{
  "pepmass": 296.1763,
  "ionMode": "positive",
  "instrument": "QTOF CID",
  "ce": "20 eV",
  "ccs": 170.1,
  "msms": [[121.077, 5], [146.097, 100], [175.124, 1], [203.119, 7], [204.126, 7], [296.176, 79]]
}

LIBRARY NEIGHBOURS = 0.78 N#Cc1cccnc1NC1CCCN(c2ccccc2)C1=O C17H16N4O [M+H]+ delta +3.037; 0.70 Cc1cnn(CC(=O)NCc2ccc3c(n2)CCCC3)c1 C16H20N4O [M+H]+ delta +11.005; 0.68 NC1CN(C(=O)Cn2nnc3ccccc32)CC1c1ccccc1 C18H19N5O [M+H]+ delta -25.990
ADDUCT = [M+H]+
FORMULA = C18H21N3O
FRAGMENTS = 204.126 C12H16N2O+, 203.119 C12H15N2O+, 146.097 C10H12N+, 121.077 C7H9N2+
SMILES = CN(Cc1ccccn1)C1CCCN(c2ccccc2)C1=O
